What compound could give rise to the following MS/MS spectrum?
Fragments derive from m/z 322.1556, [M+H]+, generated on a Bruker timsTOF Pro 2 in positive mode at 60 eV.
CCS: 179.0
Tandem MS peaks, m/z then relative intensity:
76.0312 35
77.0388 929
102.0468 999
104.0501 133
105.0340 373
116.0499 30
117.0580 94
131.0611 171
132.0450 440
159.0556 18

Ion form [M+H]+; neutral M computed as 322.1556 - 1.0073 = 321.1483.
Got 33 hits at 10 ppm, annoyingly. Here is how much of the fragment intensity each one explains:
C16H20FN3O3 -1.7 ppm, 100%
C19H19N3O2 +1.9 ppm, 100%
C17H24NO3P -3.3 ppm, 94%
C12H16FN9O +6.7 ppm, 100%
C16H23N3O2S -8.6 ppm, 100%
Result: C19H19N3O2 (+1.9 ppm, RDBE 12). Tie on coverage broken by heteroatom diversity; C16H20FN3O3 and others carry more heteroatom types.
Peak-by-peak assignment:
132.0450 C8H6NO+, loss of C11H14N2O
131.0611 C8H7N2+, loss of C11H13NO2
117.0580 C8H7N+, loss of C11H13N2O2
105.0340 C7H5O+, loss of C12H15N3O; benzoyl
104.0501 C7H6N+, loss of C12H14N2O2
77.0388 C6H5+, loss of C13H15N3O2; phenyl
76.0312 C6H4+, loss of C13H16N3O2
Substructures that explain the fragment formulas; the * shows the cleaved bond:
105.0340 *C(=O)c1ccccc1
104.0501 *NC(*)c1ccccc1
The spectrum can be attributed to N-[phenyl(5-propyl-1,2,4-oxadiazol-3-yl)methyl]benzamide, C19H19N3O2, c1cccc(C(=O)NC(c2ccccc2)c2noc(CCC)n2)c1.
